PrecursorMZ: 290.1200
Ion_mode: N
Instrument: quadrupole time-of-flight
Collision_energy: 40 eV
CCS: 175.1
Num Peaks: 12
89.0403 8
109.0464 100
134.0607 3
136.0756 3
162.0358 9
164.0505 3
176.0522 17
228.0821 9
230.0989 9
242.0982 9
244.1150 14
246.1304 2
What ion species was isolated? [M-H]-. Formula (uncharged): C16H18FNO3. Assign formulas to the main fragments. 244.1150 C15H15FNO-; 242.0982 C15H13FNO-; 230.0989 C14H13FNO-; 228.0821 C14H11FNO-; 176.0522 C10H7FNO-; 162.0358 C9H5FNO-; 136.0756 C8H10NO-; 109.0464 C7H6F-. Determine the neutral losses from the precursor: CH2O2 (formic acid (or H2O + CO)) to 244.1150. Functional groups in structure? carboxylic acid, amide, benzene ring, piperidine, aryl fluoride. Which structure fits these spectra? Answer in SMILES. Cc1cc(F)ccc1C(=O)N1CCC2(CC1)CC2C(=O)O.
